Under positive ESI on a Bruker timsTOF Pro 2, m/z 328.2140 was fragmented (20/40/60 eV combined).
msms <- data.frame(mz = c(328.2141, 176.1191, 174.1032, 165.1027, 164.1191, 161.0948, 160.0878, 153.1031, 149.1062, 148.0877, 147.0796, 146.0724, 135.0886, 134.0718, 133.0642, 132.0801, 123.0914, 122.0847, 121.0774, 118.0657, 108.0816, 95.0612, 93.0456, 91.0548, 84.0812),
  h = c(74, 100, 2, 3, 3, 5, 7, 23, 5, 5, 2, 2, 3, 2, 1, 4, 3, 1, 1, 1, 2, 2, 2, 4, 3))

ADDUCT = [M+H]+
FORMULA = C18H25N5O
FRAGMENTS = 176.1191 C10H14N3+, 160.0878 C9H10N3+, 153.1031 C8H13N2O+
RDBE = 9
SMILES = Cn1nccc1C1OCCC1CNc1ncnc2c1CCCCC2
NAME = N-{[(2R,3S)-2-(1-methyl-1H-pyrazol-5-yl)oxolan-3-yl]methyl}-5H,6H,7H,8H,9H-cyclohepta[d]pyrimidin-4-amine
